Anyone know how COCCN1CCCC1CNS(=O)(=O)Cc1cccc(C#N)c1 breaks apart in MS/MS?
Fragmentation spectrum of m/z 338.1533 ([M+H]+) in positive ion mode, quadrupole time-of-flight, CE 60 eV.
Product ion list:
s [over 30%]: [116.050 [C8H6N+] / 128.107 [C7H14NO+] / 89.039 [C7H5+]]
m [5 to 30%]: [96.081 [C6H10N+] / 70.066 [C4H8N+] / 84.081 [C5H10N+] / 82.066 [C5H8N+] / 111.092 [C6H11N2+]]
w [up to 5%]: [110.097 [C7H12N+] / 69.058 [C4H7N+] / 98.097 [C6H12N+] / 142.124 [C8H16NO+] / 90.034 / 68.050 [C4H6N+] / 80.050 [C5H6N+]]
Collision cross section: 174.5
